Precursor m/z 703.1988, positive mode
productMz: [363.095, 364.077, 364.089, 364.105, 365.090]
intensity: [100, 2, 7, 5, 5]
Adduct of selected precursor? [2M+Na]+. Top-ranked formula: C19H17FN2OS. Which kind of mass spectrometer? Bruker timsTOF Pro 2. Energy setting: 20 eV. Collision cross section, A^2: 248.7.
